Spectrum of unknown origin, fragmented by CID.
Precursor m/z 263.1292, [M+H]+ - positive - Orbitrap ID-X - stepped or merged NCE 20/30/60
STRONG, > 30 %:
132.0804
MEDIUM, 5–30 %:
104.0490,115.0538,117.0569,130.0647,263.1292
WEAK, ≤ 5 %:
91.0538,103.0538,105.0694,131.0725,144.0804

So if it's [M+H]+, the molecule itself is 263.1292 - 1.0073 = 262.1219 Da.
Tolerance 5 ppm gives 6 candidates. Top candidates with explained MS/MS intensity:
C16H14N4 +0.3 ppm, 100%
C8H15F5N4 +0.9 ppm, 63%
C13H15FN4O -4.1 ppm, 100%
Tied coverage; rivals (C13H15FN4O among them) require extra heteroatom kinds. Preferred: C16H14N4, +0.3 ppm, RDBE 12.
Proposed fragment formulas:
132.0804 C9H10N+, loss of C7H5N3
130.0647 C9H8N+, loss of C7H7N3
117.0569 C8H7N+, loss of C8H8N3
115.0538 C9H7+, loss of C7H8N4
104.0490 C7H6N+, loss of C9H9N3
Give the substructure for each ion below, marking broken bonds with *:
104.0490 *C=C(*)c1ccncc1
ID: N#Cc1cccc(N2CCC=C(c3ccncc3)C2)n1  FORMULA: C16H14N4
